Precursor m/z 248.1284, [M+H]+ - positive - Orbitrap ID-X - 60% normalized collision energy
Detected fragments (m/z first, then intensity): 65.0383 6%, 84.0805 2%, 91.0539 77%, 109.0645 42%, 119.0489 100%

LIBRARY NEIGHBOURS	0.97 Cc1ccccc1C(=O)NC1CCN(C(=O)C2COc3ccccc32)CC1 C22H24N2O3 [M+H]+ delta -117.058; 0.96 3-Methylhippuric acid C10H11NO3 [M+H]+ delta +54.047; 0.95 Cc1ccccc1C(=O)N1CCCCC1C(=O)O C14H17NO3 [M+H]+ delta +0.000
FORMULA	C14H17NO3
FRAGMENTS	119.0489 C8H7O+; 91.0539 C7H7+; 65.0383 C5H5+
SMILES	Cc1ccc(C(=O)N2CCCC(C(=O)O)C2)cc1
